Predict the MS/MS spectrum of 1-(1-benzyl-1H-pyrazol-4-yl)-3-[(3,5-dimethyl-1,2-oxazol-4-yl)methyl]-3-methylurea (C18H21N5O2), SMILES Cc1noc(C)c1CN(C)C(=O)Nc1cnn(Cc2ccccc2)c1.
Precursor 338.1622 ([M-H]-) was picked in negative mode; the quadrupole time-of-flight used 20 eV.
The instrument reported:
[
mz=81.033 int=96 ion=C5H5O-
mz=172.088 int=1000 ion=C10H10N3-
mz=229.110 int=526 ion=C12H13N4O-
mz=338.163 int=285 ion=C18H20N5O2-
]
Collision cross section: 191.5
